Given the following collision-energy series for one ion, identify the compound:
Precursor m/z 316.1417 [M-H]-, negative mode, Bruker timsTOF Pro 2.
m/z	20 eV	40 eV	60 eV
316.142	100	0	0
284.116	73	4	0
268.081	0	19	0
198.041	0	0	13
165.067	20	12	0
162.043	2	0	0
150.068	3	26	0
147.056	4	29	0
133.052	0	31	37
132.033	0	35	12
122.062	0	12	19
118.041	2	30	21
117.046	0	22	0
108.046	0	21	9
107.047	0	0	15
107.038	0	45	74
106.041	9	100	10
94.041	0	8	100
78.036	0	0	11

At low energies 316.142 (C15H18N5O3-) dominates the spectrum; 94.041 (C4H4N3-) does so at high energies.
1. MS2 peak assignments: 284.116 C14H14N5O2-; 165.067 C8H9N2O2-; 150.068 C7H8N3O-; 147.056 C8H7N2O-; 133.052 C6H5N4-; 122.062 C7H8NO-; 118.041 C6H4N3-; 117.046 C7H5N2-
2. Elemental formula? C15H19N5O3
3. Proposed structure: COc1cc(C(=O)N2CC(OC)CC2c2ncn[nH]2)cc(C)n1
